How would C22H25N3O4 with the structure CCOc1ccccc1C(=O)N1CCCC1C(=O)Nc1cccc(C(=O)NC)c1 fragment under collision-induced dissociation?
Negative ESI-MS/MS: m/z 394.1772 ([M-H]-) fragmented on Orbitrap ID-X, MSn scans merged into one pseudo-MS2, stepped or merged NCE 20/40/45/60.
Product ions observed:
	(41.9984 25) = CNO-
	(92.0505 41) = C6H6N-
	(93.0344 8) = C6H5O-
	(118.0298 8) = C7H4NO-
	(118.0663 8) = C8H8N-
	(139.0507 2) = C6H7N2O2-
	(144.0455 73) = C9H6NO-
	(149.0718 42) = C8H9N2O-
	(162.0553 2) = C9H8NO2-
	(172.0760 10) = C11H10NO-
	(175.0508 13) = C9H7N2O2-
	(175.0873 3) = C10H11N2O-
	(177.1025 4) = C10H13N2O-
	(190.0865 3) = C11H12NO2-
	(215.0817 4) = C12H11N2O2-
	(246.1245 39) = C13H16N3O2-
	(269.0931 2)
	(366.1449 3) = C20H20N3O4-
	(394.1764 100) = C22H24N3O4-
